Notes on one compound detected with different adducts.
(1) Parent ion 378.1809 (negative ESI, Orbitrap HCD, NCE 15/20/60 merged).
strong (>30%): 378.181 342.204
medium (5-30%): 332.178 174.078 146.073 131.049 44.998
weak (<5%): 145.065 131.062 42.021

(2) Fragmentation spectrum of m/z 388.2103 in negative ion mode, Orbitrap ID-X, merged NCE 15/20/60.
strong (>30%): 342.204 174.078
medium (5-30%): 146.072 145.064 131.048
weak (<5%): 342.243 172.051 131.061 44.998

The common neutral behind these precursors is 343.2115 from 378.1809 as [M+Cl]-, 343.2121 from 388.2103 as [M+HCOO]-.
Molecular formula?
C17H25N7O
Key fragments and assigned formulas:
from the [M+Cl]- precursor, 342.204 C17H24N7O-, 174.078 C8H8N5-, 146.073 C8H8N3-, 145.065 C8H7N3-
Best-matching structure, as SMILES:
Cc1nnnn1-c1cccc(NC(=O)NCCN2CCC(C)CC2)c1
